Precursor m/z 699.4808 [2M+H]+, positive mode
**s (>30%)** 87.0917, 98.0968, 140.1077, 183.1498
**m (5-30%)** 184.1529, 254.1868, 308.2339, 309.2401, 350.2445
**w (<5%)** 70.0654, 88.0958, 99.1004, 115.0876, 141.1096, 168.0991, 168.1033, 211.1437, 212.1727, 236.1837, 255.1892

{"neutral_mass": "349.2365", "formula": "C19H31N3O3", "fragments": "350.2445 C19H32N3O3+; 308.2339 C17H30N3O2+; 254.1868 C13H24N3O2+; 211.1437 C11H19N2O2+; 183.1498 C10H19N2O+; 140.1077 C8H14NO+; 98.0968 C6H12N+; 87.0917 C4H11N2+", "smiles": "CC(=O)NC(CC1CCC1)C(=O)NC1CCN(C(=O)CC2CCC2)C1", "instrument": "Bruker timsTOF Pro 2", "collision_energy": "60 eV", "ccs": "267.0"}
